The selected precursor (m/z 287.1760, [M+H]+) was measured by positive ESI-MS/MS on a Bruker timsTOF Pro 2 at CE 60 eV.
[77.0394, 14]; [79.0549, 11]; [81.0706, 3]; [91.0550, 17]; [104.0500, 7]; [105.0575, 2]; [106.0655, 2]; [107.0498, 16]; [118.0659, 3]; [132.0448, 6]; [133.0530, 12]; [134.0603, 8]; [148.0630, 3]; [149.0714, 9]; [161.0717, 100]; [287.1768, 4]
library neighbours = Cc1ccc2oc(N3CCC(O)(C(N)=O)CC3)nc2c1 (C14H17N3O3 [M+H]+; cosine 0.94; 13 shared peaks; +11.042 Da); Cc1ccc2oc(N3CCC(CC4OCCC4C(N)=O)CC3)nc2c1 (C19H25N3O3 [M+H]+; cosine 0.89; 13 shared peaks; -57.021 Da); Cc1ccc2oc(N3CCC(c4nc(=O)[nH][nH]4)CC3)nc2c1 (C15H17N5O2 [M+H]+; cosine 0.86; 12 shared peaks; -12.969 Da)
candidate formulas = C10H22N8S (-0.3 ppm), C12H25F3N2S (-1.2 ppm), C17H22N2O2 (+2.1 ppm), C16H27ClO2 (-4.3 ppm); 16 CHNOPSFCl formulas within 10 ppm
formula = C17H22N2O2
diagnostic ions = 77.0394 = phenyl
groups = benzene ring, piperidine
name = 9-(5-methyl-1,3-benzoxazol-2-yl)-3-oxa-9-azaspiro[5.5]undecane
smiles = Cc1ccc2oc(N3CCC4(CCOCC4)CC3)nc2c1
